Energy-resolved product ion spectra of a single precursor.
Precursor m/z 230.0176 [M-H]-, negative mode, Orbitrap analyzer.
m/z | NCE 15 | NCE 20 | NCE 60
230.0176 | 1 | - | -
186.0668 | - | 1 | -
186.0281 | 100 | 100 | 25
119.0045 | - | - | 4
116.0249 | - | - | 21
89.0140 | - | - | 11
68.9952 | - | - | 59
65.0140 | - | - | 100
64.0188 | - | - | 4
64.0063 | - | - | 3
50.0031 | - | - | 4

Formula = C8H4F3N3O2
Name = 7-(trifluoromethyl)pyrazolo[1,5-a]pyrimidine-2-carboxylic acid
Smiles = O=C(O)c1cc2nccc(C(F)(F)F)n2n1
